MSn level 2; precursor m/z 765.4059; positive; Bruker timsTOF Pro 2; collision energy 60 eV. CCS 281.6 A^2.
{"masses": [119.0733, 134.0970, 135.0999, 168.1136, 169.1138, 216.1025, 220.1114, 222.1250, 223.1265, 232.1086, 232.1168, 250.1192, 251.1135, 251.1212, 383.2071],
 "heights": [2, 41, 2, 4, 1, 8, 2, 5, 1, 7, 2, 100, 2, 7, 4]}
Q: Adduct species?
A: [2M+H]+
Q: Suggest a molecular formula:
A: C21H26N4O3
Q: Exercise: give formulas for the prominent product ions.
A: 383.2071 C21H27N4O3+; 250.1192 C12H16N3O3+; 232.1086 C12H14N3O2+; 222.1250 C11H16N3O2+; 216.1025 C13H14NO2+; 168.1136 C8H14N3O+; 134.0970 C9H12N+
Q: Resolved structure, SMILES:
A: c1ccc(CC)c(N2CC(C(=O)Nc3cc(C4CCOCC4)[nH]n3)CC2=O)c1
Q: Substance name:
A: 1-(2-ethylphenyl)-N-[5-(oxan-4-yl)-1H-pyrazol-3-yl]-5-oxopyrrolidine-3-carboxamide
